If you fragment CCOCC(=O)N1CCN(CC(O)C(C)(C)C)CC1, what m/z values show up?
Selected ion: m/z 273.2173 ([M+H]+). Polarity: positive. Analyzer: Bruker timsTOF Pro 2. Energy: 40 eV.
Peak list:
70.0660:28[C4H8N+] 82.0657:60[C5H8N+] 83.0612:13[C4H7N2+] 84.0815:20[C5H10N+] 86.0608:16[C4H8NO+] 96.0804:11[C6H10N+] 97.0767:36[C5H9N2+] 98.0843:50[C5H10N2+] 99.0924:82[C5H11N2+] 100.0761:27[C5H10NO+] 101.1082:27[C5H13N2+] 111.0921:67[C6H11N2+] 113.1080:41[C6H13N2+] 125.1078:47[C7H13N2+] 128.0718:19[C6H10NO2+] 130.0868:81[C6H12NO2+] 141.1032:9[C7H13N2O+] 156.1023:100[C8H14NO2+] 185.1291:81[C9H17N2O2+] 199.1447:50[C10H19N2O2+]
Collision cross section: 171.9
